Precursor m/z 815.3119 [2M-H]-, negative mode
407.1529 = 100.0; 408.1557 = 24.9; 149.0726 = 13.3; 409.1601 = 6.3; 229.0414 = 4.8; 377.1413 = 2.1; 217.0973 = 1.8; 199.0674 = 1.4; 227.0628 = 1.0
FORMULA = C22H21FN4O3
FRAGMENTS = 407.1529 C22H20FN4O3-; 229.0414 C12H6FN2O2-; 149.0726 C8H9N2O-
NAME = (2S,3S)-N-(4-carbamoyl-3-methylphenyl)-2-[1-(4-fluorophenyl)-1H-pyrazol-5-yl]oxolane-3-carboxamide
SMILES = Cc1cc(NC(=O)C2CCOC2c2ccnn2-c2ccc(F)cc2)ccc1C(N)=O
INSTRUMENT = Bruker timsTOF Pro 2
COLLISION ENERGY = 60 eV
CCS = 281.2
